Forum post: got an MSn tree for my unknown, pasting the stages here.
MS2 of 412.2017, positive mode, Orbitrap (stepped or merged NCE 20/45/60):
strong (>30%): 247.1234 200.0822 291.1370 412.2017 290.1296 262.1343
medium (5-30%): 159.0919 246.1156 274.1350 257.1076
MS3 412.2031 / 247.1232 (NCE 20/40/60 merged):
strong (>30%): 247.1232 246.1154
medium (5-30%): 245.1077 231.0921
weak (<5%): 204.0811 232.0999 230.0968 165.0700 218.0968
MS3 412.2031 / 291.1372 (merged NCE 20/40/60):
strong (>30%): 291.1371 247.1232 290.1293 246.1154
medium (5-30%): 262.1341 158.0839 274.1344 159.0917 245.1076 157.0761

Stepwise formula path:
C26H26N3O2+, minus C9H11NO2 gives C17H15N2+
ADDUCT	[M+H]+
FORMULA	C26H25N3O2
CLASS	Organoheterocyclic compounds > Quinolines and derivatives > Aminoquinolines and derivatives
SMILES	CCc1ccc(OCc2ccccc2C(=O)Nc2ccc3nc(C)cc(N)c3c2)cc1
